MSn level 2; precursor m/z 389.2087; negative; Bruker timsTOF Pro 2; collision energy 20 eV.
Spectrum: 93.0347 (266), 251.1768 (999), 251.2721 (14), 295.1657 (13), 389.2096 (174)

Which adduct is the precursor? [M-H]-. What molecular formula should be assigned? C21H30N2O5. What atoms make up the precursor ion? C21H29N2O5-. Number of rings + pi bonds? 8. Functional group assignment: carboxylic acid, amide, benzene ring, piperidine. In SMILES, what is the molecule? CC(C)(C)C(=O)N1CCC(C(=O)NC(C)(COc2ccccc2)C(=O)O)CC1.
